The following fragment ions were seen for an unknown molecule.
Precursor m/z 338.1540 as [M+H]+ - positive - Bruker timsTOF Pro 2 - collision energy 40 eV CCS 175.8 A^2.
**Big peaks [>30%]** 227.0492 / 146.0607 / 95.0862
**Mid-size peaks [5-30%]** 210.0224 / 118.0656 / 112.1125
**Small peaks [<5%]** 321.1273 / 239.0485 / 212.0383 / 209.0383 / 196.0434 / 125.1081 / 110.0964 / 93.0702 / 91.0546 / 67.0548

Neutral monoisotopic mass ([M+H]+): 338.1540 - 1.0073 = 337.1467 Da
Accurate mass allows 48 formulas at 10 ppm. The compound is C16H23N3O3S (+2.1 ppm, 7 rings plus double bonds).
Product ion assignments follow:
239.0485 C10H11N2O3S+, loss of C6H13N
227.0492 C9H11N2O3S+, loss of C7H13N
210.0224 C9H8NO3S+, loss of C7H16N2
209.0383 C9H9N2O2S+, loss of C7H15NO
146.0607 C9H8NO+, loss of C7H16N2O2S
118.0656 C8H8N+, loss of C8H16N2O3S
112.1125 C7H14N+, loss of C9H10N2O3S
95.0862 C7H11+, loss of C9H13N3O3S
93.0702 C7H9+, loss of C9H15N3O3S
Substructure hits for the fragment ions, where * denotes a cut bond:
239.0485 *C(*)NS(=O)(=O)c1ccc2c(c1)C(=O)NCC2
227.0492 *NS(=O)(=O)c1ccc2c(c1)C(=O)NCC2
210.0224 *S(=O)(=O)c1ccc2c(c1)C(=O)NCC2
146.0607 *c1ccc2c(c1)C(=O)NCC2
Our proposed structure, NCC1CCCCC1NS(=O)(=O)c1ccc2c(c1)C(=O)NCC2, matches the formula C16H23N3O3S.
